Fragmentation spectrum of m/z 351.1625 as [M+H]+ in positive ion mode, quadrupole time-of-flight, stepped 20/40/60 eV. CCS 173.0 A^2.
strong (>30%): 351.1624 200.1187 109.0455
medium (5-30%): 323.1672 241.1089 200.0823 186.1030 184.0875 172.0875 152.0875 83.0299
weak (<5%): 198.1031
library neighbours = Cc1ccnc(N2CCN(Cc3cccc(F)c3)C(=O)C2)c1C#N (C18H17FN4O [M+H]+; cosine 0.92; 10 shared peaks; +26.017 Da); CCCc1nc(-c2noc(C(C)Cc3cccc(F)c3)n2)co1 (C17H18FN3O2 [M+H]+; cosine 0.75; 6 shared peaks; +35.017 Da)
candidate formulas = C18H24FN2O2P (-2.1 ppm), C20H19FN4O (+2.7 ppm), C18H29Cl2FO (-7.8 ppm); 61 CHNOPSFCl formulas within 10 ppm
formula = C20H19FN4O
diagnostic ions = 109.0455 = fluorobenzyl
name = 2-{4-[(3-fluorophenyl)methyl]-3-oxopiperazin-1-yl}-5H,6H,7H-cyclopenta[b]pyridine-3-carbonitrile
smiles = N#Cc1cc2c(nc1N1CCN(Cc3cccc(F)c3)C(=O)C1)CCC2
